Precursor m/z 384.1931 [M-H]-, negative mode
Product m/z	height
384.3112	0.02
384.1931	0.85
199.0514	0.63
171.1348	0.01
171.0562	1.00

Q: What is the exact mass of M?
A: 385.2002
Q: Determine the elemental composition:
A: C21H27N3O4
Q: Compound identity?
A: 2-(3-oxo-3-{4-[(oxolan-2-yl)methoxy]piperidin-1-yl}propyl)-3,4-dihydroquinazolin-4-one
Q: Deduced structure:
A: O=C(CCc1nc2ccccc2c(=O)[nH]1)N1CCC(OCC2CCCO2)CC1
Q: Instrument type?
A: Bruker timsTOF Pro 2
Q: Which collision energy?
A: stepped 20/40/60 eV
Q: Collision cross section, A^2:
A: 192.8
